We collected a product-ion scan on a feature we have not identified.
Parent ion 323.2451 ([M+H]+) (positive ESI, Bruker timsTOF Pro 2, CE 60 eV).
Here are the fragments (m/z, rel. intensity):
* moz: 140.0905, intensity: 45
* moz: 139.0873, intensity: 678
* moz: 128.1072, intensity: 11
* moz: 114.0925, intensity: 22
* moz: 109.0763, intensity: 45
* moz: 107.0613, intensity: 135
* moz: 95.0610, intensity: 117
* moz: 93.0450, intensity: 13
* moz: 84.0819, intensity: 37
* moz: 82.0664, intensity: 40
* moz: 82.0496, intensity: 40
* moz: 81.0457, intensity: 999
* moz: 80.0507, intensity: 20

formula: C17H30N4O2
smiles: COCCn1cc(CN2CC(OC)CC2CN2CCCC2)cn1
